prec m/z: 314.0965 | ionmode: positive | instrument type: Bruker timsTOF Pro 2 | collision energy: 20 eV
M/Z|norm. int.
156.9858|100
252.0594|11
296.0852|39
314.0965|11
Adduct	[M+H]+
Neutral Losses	H2O (water) to 296.0852
Formula	C15H17ClFNO3
Smiles	C1CCC(CCC(=O)O)CN1C(=O)c1cc(Cl)ccc1F
